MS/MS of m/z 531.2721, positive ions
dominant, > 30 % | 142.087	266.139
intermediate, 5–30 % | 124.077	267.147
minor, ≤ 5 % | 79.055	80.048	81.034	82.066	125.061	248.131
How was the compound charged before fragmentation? [2M+H]+
Predicted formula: C14H19NO4
Write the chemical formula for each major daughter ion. 266.139 C14H20NO4+; 248.131 C14H18NO3+; 142.087 C7H12NO2+; 124.077 C7H10NO+
Please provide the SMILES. O=C(O)C1CC2CCC1N2C(=O)C1CC2CCC1O2
MS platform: Bruker timsTOF Pro 2
Which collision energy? 20/40/60 eV combined
CCS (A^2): 215.5
